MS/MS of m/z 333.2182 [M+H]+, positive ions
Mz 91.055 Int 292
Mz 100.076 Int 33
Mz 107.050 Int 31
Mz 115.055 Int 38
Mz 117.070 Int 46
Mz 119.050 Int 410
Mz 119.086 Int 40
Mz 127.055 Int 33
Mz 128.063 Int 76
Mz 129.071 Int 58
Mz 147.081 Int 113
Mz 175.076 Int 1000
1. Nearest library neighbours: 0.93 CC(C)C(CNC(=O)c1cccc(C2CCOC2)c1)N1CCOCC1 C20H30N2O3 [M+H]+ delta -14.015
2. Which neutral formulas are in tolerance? C17H33O4P (-2.2 ppm), C19H28N2O3 (+2.8 ppm), C12H25FN8O2 (+7.4 ppm); 18 CHNOPSFCl formulas within 10 ppm
3. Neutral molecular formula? C19H28N2O3
4. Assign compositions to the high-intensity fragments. 175.076 C11H11O2+, 119.050 C8H7O+, 91.055 C7H7+
5. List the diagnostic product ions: 100.076 = methylene-morpholinium; 91.055 = benzyl/tropylium
6. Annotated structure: CC(CNC(=O)c1cccc(C2CCOC2)c1)CN1CCOCC1
7. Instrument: Bruker timsTOF Pro 2
8. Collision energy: 60 eV
9. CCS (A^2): 184.0
